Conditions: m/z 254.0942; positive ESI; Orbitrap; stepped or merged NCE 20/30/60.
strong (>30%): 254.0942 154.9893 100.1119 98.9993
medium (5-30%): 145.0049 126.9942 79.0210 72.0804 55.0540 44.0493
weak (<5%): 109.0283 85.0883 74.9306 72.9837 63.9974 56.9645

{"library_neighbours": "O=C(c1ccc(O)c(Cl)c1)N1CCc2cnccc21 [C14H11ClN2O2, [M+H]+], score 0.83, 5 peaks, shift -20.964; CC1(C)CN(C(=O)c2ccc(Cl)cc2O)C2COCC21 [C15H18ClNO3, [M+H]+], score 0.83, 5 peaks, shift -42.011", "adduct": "[M+H-H2O]+", "formula": "C13H18ClNO3", "fragments": "154.9893 C7H4ClO2+, 126.9942 C6H4ClO+, 100.1119 C6H14N+, 98.9993 C5H4Cl+, 72.0804 C4H10N+, 55.0540 C4H7+, 44.0493 C2H6N+", "groups": "amide, phenol, alcohol, benzene ring, aryl chloride", "smiles": "CCN(CC(C)(C)O)C(=O)c1cc(Cl)ccc1O"}
